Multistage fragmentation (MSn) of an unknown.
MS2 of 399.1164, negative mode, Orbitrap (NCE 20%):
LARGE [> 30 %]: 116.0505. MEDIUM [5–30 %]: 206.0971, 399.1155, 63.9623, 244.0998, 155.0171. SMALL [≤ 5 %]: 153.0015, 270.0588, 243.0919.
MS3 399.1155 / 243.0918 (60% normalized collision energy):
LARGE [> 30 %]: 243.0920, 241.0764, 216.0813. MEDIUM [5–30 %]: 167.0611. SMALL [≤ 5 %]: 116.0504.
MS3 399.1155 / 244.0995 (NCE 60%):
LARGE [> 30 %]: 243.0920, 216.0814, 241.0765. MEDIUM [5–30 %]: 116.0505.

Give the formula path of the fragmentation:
C24H19N2O2S-, minus C7H8O2S gives C17H11N2-
C24H19N2O2S-, minus C7H7O2S gives C17H12N2-
Adduct	[M-H]-
Formula	C24H20N2O2S
Name	IBR2
Smiles	O=S(=O)(Cc1ccccc1)N1C=Cc2ccccc2C1c1c[nH]c2ccccc12
